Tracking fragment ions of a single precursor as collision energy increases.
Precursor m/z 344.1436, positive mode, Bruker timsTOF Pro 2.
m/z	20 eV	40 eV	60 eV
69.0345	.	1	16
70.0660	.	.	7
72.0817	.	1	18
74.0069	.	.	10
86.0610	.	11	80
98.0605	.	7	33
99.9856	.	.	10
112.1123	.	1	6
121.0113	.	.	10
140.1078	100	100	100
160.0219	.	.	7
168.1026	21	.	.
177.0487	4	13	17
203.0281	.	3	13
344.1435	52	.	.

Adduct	[M+H]+
Fragments	203.0281 C10H7N2OS+, 177.0487 C9H9N2S+, 168.1026 C9H14NO2+, 140.1078 C8H14NO+, 98.0605 C5H8NO+, 86.0610 C4H8NO+, 72.0817 C4H10N+, 69.0345 C4H5O+
Formula	C18H21N3O2S
Name	3-methyl-2-(2-oxopyrrolidin-1-yl)-N-(2-phenyl-1,3-thiazol-5-yl)butanamide
Smiles	C1CCN(C(C(=O)Nc2cnc(-c3ccccc3)s2)C(C)C)C1=O
